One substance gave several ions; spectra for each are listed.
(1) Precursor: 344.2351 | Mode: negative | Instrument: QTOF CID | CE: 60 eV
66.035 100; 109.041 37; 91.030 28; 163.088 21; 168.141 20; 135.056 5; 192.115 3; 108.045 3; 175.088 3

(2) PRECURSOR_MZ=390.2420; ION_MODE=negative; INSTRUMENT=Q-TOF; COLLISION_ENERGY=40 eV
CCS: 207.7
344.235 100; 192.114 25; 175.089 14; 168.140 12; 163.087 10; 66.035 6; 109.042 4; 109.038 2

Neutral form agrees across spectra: 345.2424 from 344.2351 as [M-H]-, 345.2438 from 390.2420 as [M+HCOO]-.
State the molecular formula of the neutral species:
C20H31N3O2
Annotated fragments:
from the [M-H]- precursor, 168.141 C10H18NO-; 163.088 C9H11N2O-; 109.041 C5H5N2O-; 91.030 C5H3N2-; 66.035 C4H4N-
Structure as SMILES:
CC(C)C1CCC(C(=O)N2CCC(NC(=O)c3ccc[nH]3)CC2)CC1
